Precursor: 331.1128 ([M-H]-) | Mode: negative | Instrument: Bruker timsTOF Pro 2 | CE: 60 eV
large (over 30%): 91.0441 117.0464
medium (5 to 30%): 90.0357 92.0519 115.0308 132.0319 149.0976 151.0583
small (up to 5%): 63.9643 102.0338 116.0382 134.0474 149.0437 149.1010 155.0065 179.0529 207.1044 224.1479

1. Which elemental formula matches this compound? C17H20N2O3S
2. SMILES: Cc1cc(C)c(C)c(S(=O)(=O)Nc2ccccc2C(N)=O)c1C
